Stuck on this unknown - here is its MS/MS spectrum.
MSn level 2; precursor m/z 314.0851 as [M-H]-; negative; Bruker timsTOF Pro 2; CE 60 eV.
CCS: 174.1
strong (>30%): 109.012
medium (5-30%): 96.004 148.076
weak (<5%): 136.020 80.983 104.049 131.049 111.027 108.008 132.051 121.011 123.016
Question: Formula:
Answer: C17H17NO3S
Question: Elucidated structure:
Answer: O=C(O)c1ccc(CCC(=O)N2CCc3sccc3C2)cc1
Question: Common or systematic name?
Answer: 4-(3-oxo-3-{4H,5H,6H,7H-thieno[3,2-c]pyridin-5-yl}propyl)benzoic acid
